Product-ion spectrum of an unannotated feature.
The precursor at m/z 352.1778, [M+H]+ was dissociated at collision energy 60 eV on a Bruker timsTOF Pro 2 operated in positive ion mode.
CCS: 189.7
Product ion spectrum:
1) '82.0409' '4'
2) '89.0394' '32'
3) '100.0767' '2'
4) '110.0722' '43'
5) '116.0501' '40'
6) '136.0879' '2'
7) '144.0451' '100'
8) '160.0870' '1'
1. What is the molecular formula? C19H21N5O2
2. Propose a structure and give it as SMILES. C1(c2nnc3n2CCC3)CC(OC)CN1C(=O)c1cc2ccccc2[nH]1
